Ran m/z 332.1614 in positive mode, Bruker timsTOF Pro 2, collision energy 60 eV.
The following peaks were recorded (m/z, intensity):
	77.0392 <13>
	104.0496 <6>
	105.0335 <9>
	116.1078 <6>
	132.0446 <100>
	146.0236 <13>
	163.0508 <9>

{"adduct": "[M+H]+", "formula": "C17H21N3O4", "groups": "amide, benzene ring, morpholine, pyrimidine", "smiles": "CCC1CN(C(=O)CCn2c(=O)[nH]c(=O)c3ccccc32)CCO1"}
